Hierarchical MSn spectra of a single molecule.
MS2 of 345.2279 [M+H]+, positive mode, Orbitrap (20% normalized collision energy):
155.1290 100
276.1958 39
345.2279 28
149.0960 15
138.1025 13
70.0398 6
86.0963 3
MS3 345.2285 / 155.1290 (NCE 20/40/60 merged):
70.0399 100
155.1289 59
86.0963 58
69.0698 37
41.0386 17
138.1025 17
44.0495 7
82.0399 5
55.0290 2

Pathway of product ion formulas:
C19H29N4O2+, minus C12H14O2 gives C7H15N4+
Chemical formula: C19H28N4O2. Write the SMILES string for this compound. CCCOc1ccc(CCC(=O)NC(Cn2nccn2)C(C)C)cc1.
